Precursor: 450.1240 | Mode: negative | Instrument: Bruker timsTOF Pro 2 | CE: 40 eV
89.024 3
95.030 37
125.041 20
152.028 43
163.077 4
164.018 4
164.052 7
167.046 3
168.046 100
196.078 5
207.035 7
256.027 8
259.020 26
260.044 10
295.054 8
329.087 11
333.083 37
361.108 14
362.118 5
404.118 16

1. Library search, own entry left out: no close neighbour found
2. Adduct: [M+HCOO]-
3. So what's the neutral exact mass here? 405.1255
4. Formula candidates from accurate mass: C20H21ClFN3O3 (+0.6 ppm), C15H24ClF4N3OS (-1.7 ppm), C19H24N3O3PS (-4.4 ppm), C18H15N9O3 (-9.8 ppm); 153 CHNOPSFCl formulas within 10 ppm
5. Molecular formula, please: C20H21ClFN3O3
6. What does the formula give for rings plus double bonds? 11
